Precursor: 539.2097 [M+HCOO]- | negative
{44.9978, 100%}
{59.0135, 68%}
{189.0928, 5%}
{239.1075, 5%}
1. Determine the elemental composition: C26H32F2O7
2. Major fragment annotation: 239.1075 C16H15O2-, 59.0135 C2H3O2-, 44.9978 CHO2-
3. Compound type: Lipids and lipid-like molecules > Steroids and steroid derivatives > Pregnane steroids
4. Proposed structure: CC(=O)OCC(=O)C1(OC(C)=O)C(C)CC2C3CC(F)C4=CC(=O)C=CC4(C)C3(F)C(O)CC21C
5. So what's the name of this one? Diflorasone diacetate
6. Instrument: Orbitrap ID-X
7. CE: 60% (normalized)
